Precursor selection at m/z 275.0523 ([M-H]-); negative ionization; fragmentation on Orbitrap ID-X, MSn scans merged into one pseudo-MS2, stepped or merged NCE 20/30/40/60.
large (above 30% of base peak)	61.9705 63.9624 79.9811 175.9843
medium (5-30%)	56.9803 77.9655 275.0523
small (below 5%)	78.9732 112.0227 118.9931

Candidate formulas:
C8H18FO5PS (-0.3 ppm), C15H10F2O3 (-0.8 ppm), C11H9FN6S (+0.8 ppm), C7H12ClF3N4O2 (-1.9 ppm), C10H16N2O3S2 (-2.4 ppm); 26 CHNOPSFCl formulas within 5 ppm
Neutral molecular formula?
C10H16N2O3S2
What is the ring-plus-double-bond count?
4
Proposed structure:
CCC(C)NC(=O)c1cc(S(N)(=O)=O)c(C)s1
